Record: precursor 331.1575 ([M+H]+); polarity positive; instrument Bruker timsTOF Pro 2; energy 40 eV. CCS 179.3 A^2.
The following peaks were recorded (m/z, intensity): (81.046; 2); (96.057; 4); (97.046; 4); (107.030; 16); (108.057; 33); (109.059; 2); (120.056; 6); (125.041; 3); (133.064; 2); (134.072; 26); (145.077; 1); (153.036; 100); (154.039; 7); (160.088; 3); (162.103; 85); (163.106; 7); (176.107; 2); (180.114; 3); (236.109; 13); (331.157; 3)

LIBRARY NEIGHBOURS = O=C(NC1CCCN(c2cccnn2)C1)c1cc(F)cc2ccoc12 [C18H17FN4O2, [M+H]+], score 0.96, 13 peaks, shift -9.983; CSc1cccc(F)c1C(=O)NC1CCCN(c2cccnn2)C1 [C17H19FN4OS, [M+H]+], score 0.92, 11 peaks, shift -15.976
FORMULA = C17H19FN4O2
FRAGMENTS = 236.109 C13H15FNO2+; 153.036 C8H6FO2+; 107.030 C7H4F+; 97.046 C6H6F+
SMILES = O=C(NC1CCCN(c2cccnn2)C1)c1ccc(CO)c(F)c1
